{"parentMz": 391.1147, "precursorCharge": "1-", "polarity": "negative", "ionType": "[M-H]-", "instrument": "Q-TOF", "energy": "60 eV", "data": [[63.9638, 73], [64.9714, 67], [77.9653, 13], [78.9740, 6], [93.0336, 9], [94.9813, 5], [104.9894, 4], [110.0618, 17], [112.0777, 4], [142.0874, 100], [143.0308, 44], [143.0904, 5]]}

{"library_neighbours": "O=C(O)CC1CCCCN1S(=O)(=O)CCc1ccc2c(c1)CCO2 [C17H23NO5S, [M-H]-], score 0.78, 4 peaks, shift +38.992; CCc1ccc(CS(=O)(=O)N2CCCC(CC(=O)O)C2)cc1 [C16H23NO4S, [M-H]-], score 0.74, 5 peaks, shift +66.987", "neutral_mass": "392.1217", "formula": "C16H22F2N2O5S", "fragments": "142.0874 C7H12NO2-; 64.9714 HO2S-; 63.9638 O2S-", "smiles": "c1(OC(F)F)ccc(C(C)NS(=O)(=O)N2CCC(C(=O)OC)CC2)cc1", "name": "methyl 1-({1-[4-(difluoromethoxy)phenyl]ethyl}sulfamoyl)piperidine-4-carboxylate"}
